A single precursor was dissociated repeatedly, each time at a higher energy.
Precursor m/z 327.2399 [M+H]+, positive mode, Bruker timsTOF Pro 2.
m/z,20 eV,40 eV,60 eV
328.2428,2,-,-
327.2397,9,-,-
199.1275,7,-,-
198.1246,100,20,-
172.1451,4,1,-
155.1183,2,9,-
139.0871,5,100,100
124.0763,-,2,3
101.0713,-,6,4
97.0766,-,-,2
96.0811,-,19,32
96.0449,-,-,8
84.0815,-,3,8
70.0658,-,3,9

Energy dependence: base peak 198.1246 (C9H16N3O2+) at low CE -> 139.0871 (C7H11N2O+) at high CE.
Top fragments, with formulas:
198.1246 C9H16N3O2+, 139.0871 C7H11N2O+, 96.0811 C6H10N+
Molecular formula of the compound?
C16H30N4O3
Predicted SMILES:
N(C)C(=O)CN1CCC(NC(=O)NC2CCOC(C)(C)C2)CC1
